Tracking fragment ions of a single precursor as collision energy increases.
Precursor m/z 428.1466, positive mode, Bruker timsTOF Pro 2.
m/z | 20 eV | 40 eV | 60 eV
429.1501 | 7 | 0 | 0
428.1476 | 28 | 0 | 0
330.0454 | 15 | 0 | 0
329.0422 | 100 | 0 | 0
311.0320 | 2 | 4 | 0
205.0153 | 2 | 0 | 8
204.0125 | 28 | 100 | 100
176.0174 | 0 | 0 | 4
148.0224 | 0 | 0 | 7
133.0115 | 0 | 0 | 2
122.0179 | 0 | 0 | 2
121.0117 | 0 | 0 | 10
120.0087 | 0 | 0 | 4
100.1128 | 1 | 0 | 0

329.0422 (C16H13N2O2S2+) is most intense at low collision energy but is overtaken by 204.0125 (C10H6NO2S+) at high collision energy.
How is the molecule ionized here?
[M+H]+
Assigned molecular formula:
C22H25N3O2S2
Proposed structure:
CC1CCN(C(CNC(=O)c2ccc(-c3cccs3)[nH]c2=O)c2cccs2)CC1
